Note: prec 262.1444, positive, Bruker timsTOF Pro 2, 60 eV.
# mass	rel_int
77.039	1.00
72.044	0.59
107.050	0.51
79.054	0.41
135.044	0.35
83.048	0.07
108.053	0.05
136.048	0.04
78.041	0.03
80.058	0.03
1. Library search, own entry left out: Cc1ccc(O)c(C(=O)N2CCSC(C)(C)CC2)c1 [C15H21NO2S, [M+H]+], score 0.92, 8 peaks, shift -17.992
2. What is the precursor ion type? [M+H]+
3. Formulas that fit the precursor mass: C15H19NO3 (+2.4 ppm), C13H21F2NS (+3.2 ppm), C10H19F4NO2 (+7.4 ppm), C8H16FN7O2 (+8.3 ppm); 9 CHNOPSFCl formulas within 10 ppm
4. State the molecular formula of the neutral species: C15H19NO3
5. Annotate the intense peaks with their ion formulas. 135.044 C8H7O2+; 107.050 C7H7O+; 79.054 C6H7+; 77.039 C6H5+; 72.044 C3H6NO+
6. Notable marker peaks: 77.039 = phenyl
7. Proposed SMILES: c1cc(C)c(OC(=O)C2CC2C)cc1C(=O)N(C)C
